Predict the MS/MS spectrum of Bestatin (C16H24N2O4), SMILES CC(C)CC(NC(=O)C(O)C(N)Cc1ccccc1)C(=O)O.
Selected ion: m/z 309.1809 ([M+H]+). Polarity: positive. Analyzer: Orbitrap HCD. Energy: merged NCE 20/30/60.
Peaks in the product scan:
309.1813 7 C16H25N2O4+
144.1018 10 C7H14NO2+
120.0806 100 C8H10N+
103.0541 13 C8H7+
91.0541 6 C7H7+
86.0962 9 C5H12N+
